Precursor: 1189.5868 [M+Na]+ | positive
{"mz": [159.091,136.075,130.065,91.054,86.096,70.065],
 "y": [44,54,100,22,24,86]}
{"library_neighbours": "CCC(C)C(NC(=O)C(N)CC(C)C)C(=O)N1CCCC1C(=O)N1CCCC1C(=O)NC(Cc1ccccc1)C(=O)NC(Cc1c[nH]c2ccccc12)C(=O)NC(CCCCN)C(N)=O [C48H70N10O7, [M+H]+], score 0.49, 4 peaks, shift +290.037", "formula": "C56H78N16O12", "fragments": "159.091 C10H11N2+; 136.075 C8H10NO+; 130.065 C9H8N+; 91.054 C7H7+; 86.096 C5H12N+; 70.065 C4H8N+", "smiles": "CCNC(=O)C1CCCN1C(=O)C(CCCN=C(N)N)NC(=O)C(CC(C)C)NC(=O)C(C)NC(=O)C(Cc1ccc(O)cc1)NC(=O)C(CO)NC(=O)C(Cc1c[nH]c2ccccc12)NC(=O)C(Cc1cnc[nH]1)NC(=O)C1CCC(=O)N1", "name": "Alarelin", "instrument": "Orbitrap ID-X", "collision_energy": "NCE 60"}
